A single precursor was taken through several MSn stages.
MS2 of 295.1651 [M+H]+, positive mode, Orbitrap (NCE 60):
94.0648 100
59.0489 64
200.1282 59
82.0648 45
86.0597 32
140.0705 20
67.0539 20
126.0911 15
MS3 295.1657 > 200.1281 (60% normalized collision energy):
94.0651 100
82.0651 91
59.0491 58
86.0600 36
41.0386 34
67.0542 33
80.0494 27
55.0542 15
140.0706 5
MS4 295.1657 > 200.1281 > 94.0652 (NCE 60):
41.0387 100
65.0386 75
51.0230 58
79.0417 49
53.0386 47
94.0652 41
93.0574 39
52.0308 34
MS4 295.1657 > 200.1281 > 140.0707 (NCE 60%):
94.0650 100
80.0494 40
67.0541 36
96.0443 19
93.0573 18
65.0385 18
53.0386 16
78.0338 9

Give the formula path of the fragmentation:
C15H23N2O4+ -(C5H5NO)-> C10H18NO3+ -(C4H10O3)-> C6H8N+
C15H23N2O4+ -(C5H5NO)-> C10H18NO3+ -(C3H8O)-> C7H10NO2+
What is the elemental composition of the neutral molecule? C15H22N2O4
SMILES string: CCOCC(=O)N1CC(OC)CC1COc1cccnc1
